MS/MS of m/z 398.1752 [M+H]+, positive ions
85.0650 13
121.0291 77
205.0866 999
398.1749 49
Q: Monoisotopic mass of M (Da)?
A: 397.1671
Q: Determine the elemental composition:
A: C18H27N3O5S
Q: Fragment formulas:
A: 205.0866 C12H13O3+; 121.0291 C7H5O2+
Q: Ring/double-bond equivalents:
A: 7
Q: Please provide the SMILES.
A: CN(C)S(=O)(=O)N1CCN(C(=O)c2ccc(OCC3CCCO3)cc2)CC1
Q: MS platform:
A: Bruker timsTOF Pro 2
Q: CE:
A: 20 eV
Q: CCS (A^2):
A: 199.8
